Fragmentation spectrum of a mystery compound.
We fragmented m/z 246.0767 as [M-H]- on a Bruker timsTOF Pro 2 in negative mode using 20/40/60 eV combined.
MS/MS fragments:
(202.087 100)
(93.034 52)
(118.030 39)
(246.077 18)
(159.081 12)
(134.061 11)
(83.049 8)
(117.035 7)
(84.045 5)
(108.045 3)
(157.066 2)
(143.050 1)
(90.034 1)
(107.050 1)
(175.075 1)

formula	C13H13NO4
smiles	O=C(O)C1(C(=O)NC2COc3ccccc32)CC1
